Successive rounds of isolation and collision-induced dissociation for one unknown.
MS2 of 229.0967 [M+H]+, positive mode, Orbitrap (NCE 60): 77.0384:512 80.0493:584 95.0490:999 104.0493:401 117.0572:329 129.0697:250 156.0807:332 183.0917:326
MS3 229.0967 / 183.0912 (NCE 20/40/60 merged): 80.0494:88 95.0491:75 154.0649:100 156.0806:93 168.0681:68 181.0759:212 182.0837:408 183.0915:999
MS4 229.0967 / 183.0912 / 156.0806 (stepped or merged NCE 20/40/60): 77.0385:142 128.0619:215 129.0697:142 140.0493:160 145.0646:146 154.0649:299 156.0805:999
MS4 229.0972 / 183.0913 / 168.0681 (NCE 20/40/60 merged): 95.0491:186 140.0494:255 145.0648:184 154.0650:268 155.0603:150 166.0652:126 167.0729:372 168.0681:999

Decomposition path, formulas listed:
C13H13N2O2+, minus CH2O2 gives C12H11N2+, minus CHN gives C11H10N+
C13H13N2O2+, minus CH2O2 gives C12H11N2+, minus CH3 gives C11H8N2+
FORMULA: C13H12N2O2
SMILES: O=C(O)C1CC1c1cnn(-c2ccccc2)c1
